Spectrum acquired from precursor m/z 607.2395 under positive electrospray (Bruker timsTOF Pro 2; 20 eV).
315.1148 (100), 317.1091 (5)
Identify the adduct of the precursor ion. [2M+Na]+. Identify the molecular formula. C15H20N2O2S.
